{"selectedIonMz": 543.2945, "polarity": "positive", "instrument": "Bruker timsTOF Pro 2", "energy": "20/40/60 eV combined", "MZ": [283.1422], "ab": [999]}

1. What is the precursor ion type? [2M+Na]+
2. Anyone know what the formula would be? C15H20N2O2
3. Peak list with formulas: 283.1422 C15H20N2NaO2+
